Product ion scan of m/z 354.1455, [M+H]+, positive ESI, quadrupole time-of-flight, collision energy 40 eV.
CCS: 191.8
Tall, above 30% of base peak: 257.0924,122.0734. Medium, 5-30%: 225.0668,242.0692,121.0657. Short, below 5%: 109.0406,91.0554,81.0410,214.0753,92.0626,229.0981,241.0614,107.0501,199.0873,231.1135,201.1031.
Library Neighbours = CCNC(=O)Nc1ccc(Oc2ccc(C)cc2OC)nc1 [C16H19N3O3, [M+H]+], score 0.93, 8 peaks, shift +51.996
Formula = C19H19N3O4
Fragments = 257.0924 C14H13N2O3+; 225.0668 C13H9N2O2+; 121.0657 C8H9O+
Groups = methoxy, urea, benzene ring, pyridine, furan
Smiles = COc1cc(C)ccc1Oc1ccc(NC(=O)NCc2ccco2)cn1
Name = 3-[(furan-2-yl)methyl]-1-[6-(2-methoxy-4-methylphenoxy)pyridin-3-yl]urea
